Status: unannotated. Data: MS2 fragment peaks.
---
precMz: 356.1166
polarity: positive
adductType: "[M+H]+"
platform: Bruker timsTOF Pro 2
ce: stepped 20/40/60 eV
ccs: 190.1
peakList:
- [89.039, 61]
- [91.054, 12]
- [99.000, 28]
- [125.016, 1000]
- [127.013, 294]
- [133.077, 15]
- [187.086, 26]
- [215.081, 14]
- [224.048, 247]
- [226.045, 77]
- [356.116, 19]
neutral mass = 355.1088
precursor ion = C19H19ClN3O2+
fragments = 125.016 C7H6Cl+; 89.039 C7H5+
diagnostic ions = 125.016 = chlorobenzyl
formula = C19H18ClN3O2
rdbe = 12
groups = amide; benzene ring; aryl chloride
smiles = Cc1ccc(-c2noc(CCC(=O)NCc3cccc(Cl)c3)n2)cc1
